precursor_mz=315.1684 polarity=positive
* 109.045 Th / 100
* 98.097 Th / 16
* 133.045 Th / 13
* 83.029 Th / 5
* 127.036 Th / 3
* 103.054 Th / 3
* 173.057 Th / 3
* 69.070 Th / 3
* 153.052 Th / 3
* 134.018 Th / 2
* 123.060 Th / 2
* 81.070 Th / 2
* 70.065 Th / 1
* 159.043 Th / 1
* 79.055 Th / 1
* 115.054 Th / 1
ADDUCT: [M+H]+
FORMULA: C16H21F3N2O
PRECURSOR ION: C16H22F3N2O+
FRAGMENTS: 133.045 C9H6F+; 103.054 C8H7+; 98.097 C6H12N+
SMILES: CC1CC(N)CCN1C(=O)CC(c1ccccc1)C(F)(F)F
INSTRUMENT: Bruker timsTOF Pro 2
COLLISION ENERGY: 60 eV
CCS: 166.2
